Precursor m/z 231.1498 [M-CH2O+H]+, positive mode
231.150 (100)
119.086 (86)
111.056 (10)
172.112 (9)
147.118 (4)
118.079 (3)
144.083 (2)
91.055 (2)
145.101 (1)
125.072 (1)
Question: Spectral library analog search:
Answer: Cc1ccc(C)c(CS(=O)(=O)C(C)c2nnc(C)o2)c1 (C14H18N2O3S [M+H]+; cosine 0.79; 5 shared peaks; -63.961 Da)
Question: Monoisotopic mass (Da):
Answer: 260.1525
Question: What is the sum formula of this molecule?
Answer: C15H20N2O2
Question: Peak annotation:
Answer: 119.086 C9H11+, 111.056 C5H7N2O+
Question: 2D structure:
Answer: CC(C)c1ccc(NC(=O)CN2CCCC2=O)cc1
Question: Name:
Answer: 2-(2-oxopyrrolidin-1-yl)-N-[4-(propan-2-yl)phenyl]acetamide
Question: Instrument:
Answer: Bruker timsTOF Pro 2
Question: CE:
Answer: 20 eV
Question: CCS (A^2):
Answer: 151.4
